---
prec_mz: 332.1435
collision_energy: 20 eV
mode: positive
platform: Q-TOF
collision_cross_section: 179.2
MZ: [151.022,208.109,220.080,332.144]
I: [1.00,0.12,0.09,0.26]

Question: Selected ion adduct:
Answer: [M+H]+
Question: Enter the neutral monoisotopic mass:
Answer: 331.1354
Question: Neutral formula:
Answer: C17H21N3O2S
Question: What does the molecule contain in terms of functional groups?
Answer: amide; pyrrolidine; thiophene
Question: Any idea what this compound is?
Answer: 3-(1-{4H,5H,6H-cyclopenta[b]thiophene-2-carbonyl}pyrrolidin-2-yl)-5-(propan-2-yl)-1,2,4-oxadiazole
Question: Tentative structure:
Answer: CC(C)c1nc(C2CCCN2C(=O)c2cc3c(s2)CCC3)no1
